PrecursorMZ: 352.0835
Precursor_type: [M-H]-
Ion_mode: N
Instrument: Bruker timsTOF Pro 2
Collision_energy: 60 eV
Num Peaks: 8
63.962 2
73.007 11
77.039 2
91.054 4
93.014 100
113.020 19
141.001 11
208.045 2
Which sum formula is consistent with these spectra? C17H17F2NO3S. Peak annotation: 141.001 C6H5O2S-; 113.020 C6H3F2-; 93.014 C6H2F-; 73.007 C6H-. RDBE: 9. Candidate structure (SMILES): O=S(=O)(NC1(c2ccc(F)cc2F)CCOCC1)c1ccccc1. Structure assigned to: N-[4-(2,4-difluorophenyl)oxan-4-yl]benzenesulfonamide.
